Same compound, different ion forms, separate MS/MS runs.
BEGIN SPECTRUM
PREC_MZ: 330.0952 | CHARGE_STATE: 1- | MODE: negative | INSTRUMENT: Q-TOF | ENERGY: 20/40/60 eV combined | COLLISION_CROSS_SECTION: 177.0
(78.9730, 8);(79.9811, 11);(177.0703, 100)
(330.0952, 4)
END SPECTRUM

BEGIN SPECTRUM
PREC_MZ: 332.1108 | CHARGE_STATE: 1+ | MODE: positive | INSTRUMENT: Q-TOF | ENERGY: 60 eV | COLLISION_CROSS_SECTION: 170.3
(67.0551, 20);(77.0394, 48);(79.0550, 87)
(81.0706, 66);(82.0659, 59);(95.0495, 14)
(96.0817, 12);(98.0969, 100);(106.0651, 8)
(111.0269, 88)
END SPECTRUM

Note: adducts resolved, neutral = 331.1025 from 330.0952 as [M-H]-, 331.1035 from 332.1108 as [M+H]+.
MolecularFormula: C13H21N3O3S2. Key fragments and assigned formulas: from the [M-H]- precursor, 177.0703 C6H13N2O2S-, 79.9811 H2NO2S-, 78.9730 HNO2S-. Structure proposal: NS(=O)(=O)CC1CCN(C(=O)NCCc2cccs2)CC1.
